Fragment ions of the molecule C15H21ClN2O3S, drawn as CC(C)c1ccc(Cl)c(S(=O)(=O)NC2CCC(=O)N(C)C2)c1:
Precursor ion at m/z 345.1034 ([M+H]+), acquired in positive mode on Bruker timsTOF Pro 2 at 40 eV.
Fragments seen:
INTERMEDIATE | 91.0549, 153.0471
DOMINANT | 84.0817, 112.0764, 115.0551, 117.0707, 125.0160, 181.0538
CCS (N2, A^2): 181.4
